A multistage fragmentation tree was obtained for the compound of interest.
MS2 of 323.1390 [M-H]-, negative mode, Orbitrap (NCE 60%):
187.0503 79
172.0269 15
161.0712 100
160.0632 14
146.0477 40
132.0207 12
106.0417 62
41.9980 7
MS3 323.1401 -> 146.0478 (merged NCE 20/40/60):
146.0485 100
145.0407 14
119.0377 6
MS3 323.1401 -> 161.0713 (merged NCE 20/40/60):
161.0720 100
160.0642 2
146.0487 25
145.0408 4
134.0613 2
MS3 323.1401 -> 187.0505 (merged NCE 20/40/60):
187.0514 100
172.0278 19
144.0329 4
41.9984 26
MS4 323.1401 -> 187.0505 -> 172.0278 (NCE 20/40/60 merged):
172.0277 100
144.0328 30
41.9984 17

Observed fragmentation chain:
C19H19N2O3- -(C11H13O2)-> C8H6N2O-
C19H19N2O3- -(C10H10O2)-> C9H9N2O-
C19H19N2O3- -(C9H12O)-> C10H7N2O2- -(CH3)-> C9H4N2O2-
Molecular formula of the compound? C19H20N2O3
Structure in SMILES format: CCOc1ccc(CC(=O)Nc2ccc3c(c2)CC(=O)N3C)cc1
